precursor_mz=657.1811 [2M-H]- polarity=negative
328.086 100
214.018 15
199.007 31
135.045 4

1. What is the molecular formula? C14H19NO6S
2. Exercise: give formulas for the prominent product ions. 328.086 C14H18NO6S-; 214.018 C8H8NO4S-; 199.007 C8H7O4S-; 135.045 C8H7O2-
3. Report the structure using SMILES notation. CCC(C)C(NS(=O)(=O)c1cc2c(cc1C)OCO2)C(=O)O
4. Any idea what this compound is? 3-methyl-2-(6-methyl-1,3-dioxaindane-5-sulfonamido)pentanoic acid
5. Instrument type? Bruker timsTOF Pro 2
6. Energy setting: stepped 20/40/60 eV
7. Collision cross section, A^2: 231.0
